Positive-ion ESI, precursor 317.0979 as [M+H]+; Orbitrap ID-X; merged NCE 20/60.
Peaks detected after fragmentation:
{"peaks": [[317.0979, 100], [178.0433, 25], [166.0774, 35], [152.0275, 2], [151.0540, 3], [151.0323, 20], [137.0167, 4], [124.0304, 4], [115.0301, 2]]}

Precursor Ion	C14H14FN6S+
Fragments	178.0433 C8H8N3S+; 166.0774 C8H9FN3+; 137.0167 C6H5N2S+; 124.0304 C5H3FN3+
Formula	C14H13FN6S
Groups	aniline nitrogen; pyridine; piperazine; thiazole; pyrimidine; aryl fluoride
Smiles	Fc1cnc(N2CCN(c3nc4cnccc4s3)CC2)nc1
